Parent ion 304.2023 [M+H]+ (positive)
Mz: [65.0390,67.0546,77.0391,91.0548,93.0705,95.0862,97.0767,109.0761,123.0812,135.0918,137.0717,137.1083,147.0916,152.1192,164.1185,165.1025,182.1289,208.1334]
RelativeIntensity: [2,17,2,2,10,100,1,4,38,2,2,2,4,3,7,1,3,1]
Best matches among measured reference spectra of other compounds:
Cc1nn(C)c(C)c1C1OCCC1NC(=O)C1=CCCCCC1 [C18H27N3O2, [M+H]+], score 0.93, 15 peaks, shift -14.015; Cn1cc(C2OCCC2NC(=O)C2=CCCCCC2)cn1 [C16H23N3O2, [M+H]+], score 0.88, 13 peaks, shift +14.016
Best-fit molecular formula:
C17H25N3O2
Write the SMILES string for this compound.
Cc1c(C2OCCC2NC(=O)C2=CCCCCC2)cnn1C
Instrument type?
Bruker timsTOF Pro 2
CE:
40 eV
Collision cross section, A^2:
180.8
